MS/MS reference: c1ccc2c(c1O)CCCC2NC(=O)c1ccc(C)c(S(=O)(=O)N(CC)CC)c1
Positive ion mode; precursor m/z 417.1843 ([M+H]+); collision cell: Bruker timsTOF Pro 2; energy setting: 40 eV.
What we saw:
strong: 147.0811 [C10H11O+]
medium: 72.0814 [C4H10N+], 119.0862 [C9H11+], 134.0607 [C8H8NO+]
weak: 91.0547 [C7H7+], 107.0499 [C7H7O+], 132.0576 [C9H8O+], 271.1112 [C12H19N2O3S+]
